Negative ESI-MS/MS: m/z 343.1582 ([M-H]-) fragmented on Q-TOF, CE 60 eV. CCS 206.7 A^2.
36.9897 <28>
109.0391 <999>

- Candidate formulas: C17H28O5S (-0.8 ppm), C18H21FN4O2 (+1.8 ppm), C20H24O5 (+9.0 ppm), C18H26F2O2S (+9.6 ppm); 56 CHNOPSFCl formulas within 10 ppm
- Empirical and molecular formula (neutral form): C18H21FN4O2
- Annotate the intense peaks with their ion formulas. 109.0391 C5H5N2O-
- Name: 1-[(5-cyclopropyl-1,2,4-oxadiazol-3-yl)methyl]-N-(3-fluorophenyl)piperidine-4-carboxamide
- Elucidated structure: O=C(Nc1cccc(F)c1)C1CCN(Cc2noc(C3CC3)n2)CC1
